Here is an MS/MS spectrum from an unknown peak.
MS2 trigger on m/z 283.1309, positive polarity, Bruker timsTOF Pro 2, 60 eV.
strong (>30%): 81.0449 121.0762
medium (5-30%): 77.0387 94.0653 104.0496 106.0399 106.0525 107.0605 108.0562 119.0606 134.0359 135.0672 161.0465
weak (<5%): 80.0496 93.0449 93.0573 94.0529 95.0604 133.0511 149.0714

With [M+H]+ as the ion type, we get M = 283.1309 - 1.0073 = 282.1236.
How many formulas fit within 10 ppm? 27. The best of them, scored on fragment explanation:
C11H15FN6O2 -1.5 ppm, 100%
C14H14N6O +2.5 ppm, 98%
C12H19N4O2P -3.3 ppm, 98%
Tie-break: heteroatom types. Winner C14H14N6O (+2.5 ppm, RDBE 11); runner-up C11H15FN6O2 needs more element kinds.
Sub-formulas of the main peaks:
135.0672 C6H7N4+, loss of C8H8N2O
121.0762 C7H9N2+, loss of C7H6N4O
119.0606 C7H7N2+, loss of C7H8N4O
108.0562 C5H6N3+, loss of C9H9N3O
107.0605 C6H7N2+, loss of C8H8N4O
106.0525 C6H6N2+, loss of C8H9N4O
104.0496 C7H6N+, loss of C7H9N5O
94.0653 C6H8N+, loss of C8H7N5O
81.0449 C4H5N2+, loss of C10H10N4O
The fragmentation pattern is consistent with O=C(Nc1ccc2nncn2c1)C1CCn2cncc2C1, formula C14H14N6O.
